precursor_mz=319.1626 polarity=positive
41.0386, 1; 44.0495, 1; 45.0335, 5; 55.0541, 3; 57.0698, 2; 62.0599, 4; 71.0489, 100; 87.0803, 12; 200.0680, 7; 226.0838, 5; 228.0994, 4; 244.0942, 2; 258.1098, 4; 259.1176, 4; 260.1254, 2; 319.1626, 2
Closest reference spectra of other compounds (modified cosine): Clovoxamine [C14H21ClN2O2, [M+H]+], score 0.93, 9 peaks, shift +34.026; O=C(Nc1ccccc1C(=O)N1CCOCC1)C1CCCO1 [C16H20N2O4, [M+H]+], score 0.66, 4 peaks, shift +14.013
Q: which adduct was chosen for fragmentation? [M+H]+
Give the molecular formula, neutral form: C15H21F3N2O2
Which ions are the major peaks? 259.1176 C13H16F3NO+; 258.1098 C13H15F3NO+; 228.0994 C12H13F3N+; 226.0838 C12H11F3N+; 200.0680 C10H9F3N+; 87.0803 C5H11O+; 71.0489 C4H7O+; 45.0335 C2H5O+
Determine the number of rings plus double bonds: 5
How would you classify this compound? Trifluoromethylbenzenes
What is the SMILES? C(N)CON=C(CCCCOC)c1ccc(C(F)(F)F)cc1
Compound: fluvoxamine
Instrument: Orbitrap ID-X
Which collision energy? NCE 20
